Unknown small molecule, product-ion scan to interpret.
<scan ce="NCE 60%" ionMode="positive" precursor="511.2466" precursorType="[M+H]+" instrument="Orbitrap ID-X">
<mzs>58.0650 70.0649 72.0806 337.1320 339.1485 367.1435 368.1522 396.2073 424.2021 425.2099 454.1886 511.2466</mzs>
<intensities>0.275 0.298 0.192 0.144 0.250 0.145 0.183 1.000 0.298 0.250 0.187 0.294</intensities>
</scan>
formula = C29H30N6O3
groups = carboxylic acid; tertiary amine; aniline nitrogen; benzene ring; piperazine; imidazole
smiles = CN1CCN(c2ccc3nc(-c4ccc5nc(-c6cccc(OCCCC(=O)O)c6)[nH]c5c4)[nH]c3c2)CC1
